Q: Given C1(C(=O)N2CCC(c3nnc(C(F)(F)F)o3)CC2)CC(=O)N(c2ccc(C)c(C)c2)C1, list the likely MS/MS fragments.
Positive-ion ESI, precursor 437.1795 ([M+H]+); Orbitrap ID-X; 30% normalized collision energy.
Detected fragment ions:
134.096 / 999 <C9H12N+>; 256.105 / 25; 284.101 / 160; 304.091 / 146 <C12H13F3N3O3+>; 437.180 / 32 <C21H24F3N4O3+>
